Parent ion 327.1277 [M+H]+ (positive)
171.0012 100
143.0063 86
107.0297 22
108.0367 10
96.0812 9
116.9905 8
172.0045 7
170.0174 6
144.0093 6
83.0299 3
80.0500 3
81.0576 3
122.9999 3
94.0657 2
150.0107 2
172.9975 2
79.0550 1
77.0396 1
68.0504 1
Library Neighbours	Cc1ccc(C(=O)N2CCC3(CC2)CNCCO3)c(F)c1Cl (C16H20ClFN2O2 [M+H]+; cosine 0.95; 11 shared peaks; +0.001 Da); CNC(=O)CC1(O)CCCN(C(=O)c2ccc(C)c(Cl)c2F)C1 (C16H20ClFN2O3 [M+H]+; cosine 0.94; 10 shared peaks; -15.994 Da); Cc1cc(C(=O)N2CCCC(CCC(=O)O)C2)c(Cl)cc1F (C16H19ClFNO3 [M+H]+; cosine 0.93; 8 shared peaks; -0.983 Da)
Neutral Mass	326.1197
Formula	C16H20ClFN2O2
Groups	amide, secondary amine, benzene ring, piperidine, morpholine, aryl fluoride, aryl chloride
Smiles	Cc1ccc(C(=O)N2CCOC3(CCNCC3)C2)c(F)c1Cl
Name	4-(3-chloro-2-fluoro-4-methylbenzoyl)-1-oxa-4,9-diazaspiro[5.5]undecane
Instrument	Bruker timsTOF Pro 2
Collision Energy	60 eV
Ccs	183.6
